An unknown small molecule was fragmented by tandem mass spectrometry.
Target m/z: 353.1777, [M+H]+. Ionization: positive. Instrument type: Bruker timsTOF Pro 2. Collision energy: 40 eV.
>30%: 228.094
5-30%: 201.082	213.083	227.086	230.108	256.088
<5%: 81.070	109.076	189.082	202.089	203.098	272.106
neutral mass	352.1699
fragments	256.088 C14H11FN3O+, 230.108 C13H13FN3+, 228.094 C13H11FN3+, 213.083 C13H10FN2+, 202.089 C12H11FN2+, 201.082 C12H10FN2+
formula	C20H21FN4O
rdbe	12
groups	urea; benzene ring; aryl fluoride
smiles	c1ccc(-c2cc3c(nn2)CCN(C(=O)NC2CC=CCC2)C3)cc1F
